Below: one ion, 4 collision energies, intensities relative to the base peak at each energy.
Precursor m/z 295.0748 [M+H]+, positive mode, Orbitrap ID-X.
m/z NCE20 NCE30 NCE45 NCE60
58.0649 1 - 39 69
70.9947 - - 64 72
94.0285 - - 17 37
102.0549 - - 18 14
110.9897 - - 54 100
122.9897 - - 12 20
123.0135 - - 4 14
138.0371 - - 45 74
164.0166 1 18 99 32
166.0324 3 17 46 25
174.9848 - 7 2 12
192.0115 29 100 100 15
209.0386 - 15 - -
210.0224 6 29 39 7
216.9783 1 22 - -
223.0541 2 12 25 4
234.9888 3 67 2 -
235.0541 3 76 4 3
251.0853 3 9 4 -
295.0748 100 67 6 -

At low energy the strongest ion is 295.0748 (C13H15N2O4S+), but at high energy 110.9897 (C5H3OS+) outgrows it.
{"formula": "C13H14N2O4S", "smiles": "Cc1sc(-c2ccco2)nc1C(=O)N(C)C(C)C(=O)O"}
